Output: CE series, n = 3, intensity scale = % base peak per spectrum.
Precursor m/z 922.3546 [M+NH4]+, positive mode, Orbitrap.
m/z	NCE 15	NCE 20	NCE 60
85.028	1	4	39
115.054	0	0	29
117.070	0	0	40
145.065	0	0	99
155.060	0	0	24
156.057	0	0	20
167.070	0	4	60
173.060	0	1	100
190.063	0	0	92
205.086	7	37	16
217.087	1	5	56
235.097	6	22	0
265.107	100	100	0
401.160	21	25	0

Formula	C40H56O23
Class	Lignans, neolignans and related compounds > Lignan glycosides
Smiles	C1(O)C(Oc2c(OC)cc(C3OCC4C(c5cc(OC)c(OC6OC(COC7OC(CO)C(O)C(O)C7O)C(O)C(O)C6O)c(OC)c5)OCC34)cc2OC)OC(CO)C(O)C1O
